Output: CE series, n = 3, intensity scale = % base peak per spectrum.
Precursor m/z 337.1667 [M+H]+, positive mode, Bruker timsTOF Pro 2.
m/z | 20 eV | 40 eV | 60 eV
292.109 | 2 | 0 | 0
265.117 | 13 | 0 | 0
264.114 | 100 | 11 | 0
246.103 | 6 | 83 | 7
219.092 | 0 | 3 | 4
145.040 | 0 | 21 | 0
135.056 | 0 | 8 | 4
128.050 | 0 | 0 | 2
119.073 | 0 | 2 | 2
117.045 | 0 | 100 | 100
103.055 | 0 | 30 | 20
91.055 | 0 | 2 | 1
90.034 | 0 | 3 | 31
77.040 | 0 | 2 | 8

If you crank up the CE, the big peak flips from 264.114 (C16H14N3O+) to 117.045 (C7H5N2+).
1. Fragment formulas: 264.114 C16H14N3O+; 246.103 C16H12N3+; 145.040 C8H5N2O+; 117.045 C7H5N2+; 103.055 C8H7+; 90.034 C6H4N+
2. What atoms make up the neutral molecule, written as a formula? C19H20N4O2
3. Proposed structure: Cc1nc(C(=O)NC(Cc2ccccc2)C(=O)N(C)C)ccc1C#N
